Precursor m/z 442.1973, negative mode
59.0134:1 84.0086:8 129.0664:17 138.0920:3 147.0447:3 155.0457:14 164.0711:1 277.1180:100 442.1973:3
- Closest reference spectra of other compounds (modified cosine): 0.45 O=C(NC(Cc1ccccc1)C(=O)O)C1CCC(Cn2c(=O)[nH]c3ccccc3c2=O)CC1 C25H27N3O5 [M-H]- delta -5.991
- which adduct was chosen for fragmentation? [M-H]-
- Formula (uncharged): C23H29N3O6
- Propose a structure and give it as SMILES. Cc1cc(C(C(=O)N2CC(O)CC2C(=O)NC(CC(=O)O)c2ccccc2)C(C)C)on1
- Library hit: VHL Ligand 8
- Which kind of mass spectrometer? Orbitrap ID-X
- Which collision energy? NCE 30
